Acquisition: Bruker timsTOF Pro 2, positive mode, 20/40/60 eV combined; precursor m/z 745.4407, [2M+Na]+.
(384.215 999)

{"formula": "C21H31NO4"}
